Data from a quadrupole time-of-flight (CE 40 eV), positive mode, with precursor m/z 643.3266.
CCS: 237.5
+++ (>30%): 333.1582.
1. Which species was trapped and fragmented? [2M+Na]+
2. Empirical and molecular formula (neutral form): C19H22N2O2
3. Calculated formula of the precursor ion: C38H44N4NaO4+
4. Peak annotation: 333.1582 C19H22N2NaO2+
